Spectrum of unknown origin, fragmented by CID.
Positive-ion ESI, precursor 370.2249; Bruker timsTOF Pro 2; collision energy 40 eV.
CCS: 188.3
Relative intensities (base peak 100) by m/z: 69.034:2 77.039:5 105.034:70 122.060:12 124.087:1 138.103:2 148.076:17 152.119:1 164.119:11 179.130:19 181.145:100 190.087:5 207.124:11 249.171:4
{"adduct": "[M+H]+", "neutral_mass": "369.2165", "fragments": "181.145 C9H17N4+; 179.130 C9H15N4+; 148.076 C9H10NO+; 122.060 C7H8NO+; 105.034 C7H5O+", "formula": "C20H27N5O2", "smiles": "c1ccc(C(=O)NC(C)CC(=O)N2CCC(c3n[nH]c(CC)n3)CC2)cc1"}
